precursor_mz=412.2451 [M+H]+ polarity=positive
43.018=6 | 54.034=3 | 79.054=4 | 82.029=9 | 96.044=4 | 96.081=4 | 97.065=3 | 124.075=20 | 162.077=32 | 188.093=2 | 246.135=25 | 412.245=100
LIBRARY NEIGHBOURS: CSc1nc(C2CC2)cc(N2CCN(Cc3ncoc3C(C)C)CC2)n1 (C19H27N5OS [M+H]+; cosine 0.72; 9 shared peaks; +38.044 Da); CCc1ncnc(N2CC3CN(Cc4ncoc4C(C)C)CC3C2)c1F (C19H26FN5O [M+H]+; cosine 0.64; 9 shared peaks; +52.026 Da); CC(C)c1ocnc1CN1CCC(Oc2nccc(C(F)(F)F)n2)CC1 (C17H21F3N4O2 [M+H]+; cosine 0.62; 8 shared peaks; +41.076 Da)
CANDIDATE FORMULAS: C18H33ClF3N5 (+0.4 ppm), C21H29N7O2 (-1.1 ppm), C18H38FN3O2S2 (-2.7 ppm), C26H34FNS (-4.3 ppm); 31 CHNOPSFCl formulas within 5 ppm
FORMULA: C21H29N7O2
PRECURSOR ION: C21H30N7O2+
FRAGMENTS: 246.135 C12H16N5O+, 162.077 C7H8N5+, 124.075 C7H10NO+
SMILES: CC(C)c1ocnc1CN1CCN(c2ncnc3c2ncn3CC2CCCO2)CC1
INSTRUMENT: Orbitrap ID-X
COLLISION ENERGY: stepped or merged NCE 15/20/45/60
